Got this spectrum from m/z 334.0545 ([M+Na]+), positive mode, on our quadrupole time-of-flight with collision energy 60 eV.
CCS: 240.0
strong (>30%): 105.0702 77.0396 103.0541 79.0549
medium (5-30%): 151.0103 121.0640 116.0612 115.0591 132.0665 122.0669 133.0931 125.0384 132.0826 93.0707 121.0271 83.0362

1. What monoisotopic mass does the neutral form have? 311.0650
2. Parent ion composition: C14H17NNaO3S2+
3. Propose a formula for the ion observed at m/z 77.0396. C6H5+
4. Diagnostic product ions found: 77.0396 = phenyl
5. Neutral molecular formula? C14H17NO3S2
6. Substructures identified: sulfonamide; benzene ring; thiophene
7. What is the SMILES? CCOc1cc(C)ccc1CNS(=O)(=O)c1ccsc1
8. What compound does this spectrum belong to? N-[(2-ethoxy-4-methylphenyl)methyl]thiophene-3-sulfonamide
